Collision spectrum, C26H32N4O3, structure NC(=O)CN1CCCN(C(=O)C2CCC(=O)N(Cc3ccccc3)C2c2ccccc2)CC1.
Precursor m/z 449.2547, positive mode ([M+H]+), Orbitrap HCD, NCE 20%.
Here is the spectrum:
**+++ over 30%** 196.1123 [C14H14N+] 254.1504 [C12H20N3O3+] 158.1288 [C7H16N3O+] 449.2553 [C26H33N4O3+]
**++ 5 to 30%** 91.0543 [C7H7+] 184.1082 [C8H14N3O2+] 156.1132 [C7H14N3O+] 342.1807 [C19H24N3O3+] 294.1486 [C19H20NO2+] 292.1334 [C19H18NO2+] 156.0772 [C6H10N3O2+]
**+ up to 5%** 246.1609 [C14H20N3O+]
